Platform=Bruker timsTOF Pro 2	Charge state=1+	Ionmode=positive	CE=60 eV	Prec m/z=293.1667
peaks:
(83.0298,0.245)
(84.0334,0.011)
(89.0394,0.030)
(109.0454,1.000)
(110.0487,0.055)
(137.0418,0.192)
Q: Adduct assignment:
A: [M+H]+
Q: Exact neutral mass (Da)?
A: 292.1587
Q: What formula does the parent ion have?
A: C16H22FN2O2+
Q: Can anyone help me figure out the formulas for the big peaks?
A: 109.0454 C7H6F+
Q: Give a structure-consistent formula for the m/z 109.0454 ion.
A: C7H6F+
Q: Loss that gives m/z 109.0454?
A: C9H16N2O2
Q: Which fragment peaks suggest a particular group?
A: 109.0454 = fluorobenzyl
Q: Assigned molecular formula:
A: C16H21FN2O2
Q: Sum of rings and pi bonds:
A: 7
Q: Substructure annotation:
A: amide, benzene ring, aryl fluoride
Q: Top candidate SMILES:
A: Cc1ccc(C(=O)N2CCCC(CC(N)=O)CC2)cc1F
